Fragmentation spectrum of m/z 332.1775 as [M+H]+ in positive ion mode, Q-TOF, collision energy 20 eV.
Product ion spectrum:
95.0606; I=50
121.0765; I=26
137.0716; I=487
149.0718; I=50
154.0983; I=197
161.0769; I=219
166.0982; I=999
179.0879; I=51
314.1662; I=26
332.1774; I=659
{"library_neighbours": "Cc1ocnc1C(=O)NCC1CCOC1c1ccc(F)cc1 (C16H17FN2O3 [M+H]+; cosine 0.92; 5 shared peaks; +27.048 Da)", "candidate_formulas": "C18H22FN3O2 (+1.9 ppm), C17H27ClFNO2 (-3.7 ppm), C10H21N9O4 (-4.3 ppm), C13H22F5N3O (+5.8 ppm), C13H28F2NO4P (-6.6 ppm); 37 CHNOPSFCl formulas within 10 ppm", "formula": "C18H22FN3O2", "groups": "amide, benzene ring, pyrazole, aryl fluoride", "smiles": "Cn1nccc1CCC(=O)NCC1CCOC1c1ccc(F)cc1"}
